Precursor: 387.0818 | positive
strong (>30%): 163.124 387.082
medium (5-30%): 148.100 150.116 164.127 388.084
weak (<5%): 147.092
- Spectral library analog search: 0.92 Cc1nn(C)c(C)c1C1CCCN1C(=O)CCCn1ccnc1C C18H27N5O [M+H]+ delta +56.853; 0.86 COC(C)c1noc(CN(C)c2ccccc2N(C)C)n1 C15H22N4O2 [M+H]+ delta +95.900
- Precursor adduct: [M+H]+
- Assigned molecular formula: C18H19BrN4O
- Groups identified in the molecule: aniline nitrogen, benzene ring, aryl bromide
- Enter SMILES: CN(C)c1ccccc1N(C)Cc1nnc(-c2ccccc2Br)o1
- Name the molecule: N1-{[5-(2-bromophenyl)-1,3,4-oxadiazol-2-yl]methyl}-N1,N2,N2-trimethylbenzene-1,2-diamine
- Instrument: Bruker timsTOF Pro 2
- Energy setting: 20 eV
- CCS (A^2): 181.6
